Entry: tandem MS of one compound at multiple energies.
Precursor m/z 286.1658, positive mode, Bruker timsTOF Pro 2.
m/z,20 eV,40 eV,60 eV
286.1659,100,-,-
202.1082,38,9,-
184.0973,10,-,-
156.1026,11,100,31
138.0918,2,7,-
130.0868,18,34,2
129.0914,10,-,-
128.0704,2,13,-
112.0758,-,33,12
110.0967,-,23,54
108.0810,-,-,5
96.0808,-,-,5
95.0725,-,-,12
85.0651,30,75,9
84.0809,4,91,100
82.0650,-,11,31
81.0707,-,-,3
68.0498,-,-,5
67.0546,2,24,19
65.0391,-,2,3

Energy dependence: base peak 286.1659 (C14H24NO5+) at low CE -> 84.0809 (C5H10N+) at high CE.
1. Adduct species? [M+H]+
2. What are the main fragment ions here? 202.1082 C9H16NO4+, 184.0973 C9H14NO3+, 156.1026 C8H14NO2+, 130.0868 C6H12NO2+, 128.0704 C6H10NO2+, 112.0758 C6H10NO+, 110.0967 C7H12N+, 95.0725 C6H9N+
3. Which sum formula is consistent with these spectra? C14H23NO5
4. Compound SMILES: C1(C)(C(=O)O)CCN(C(=O)C(C)OCC2CCCO2)C1
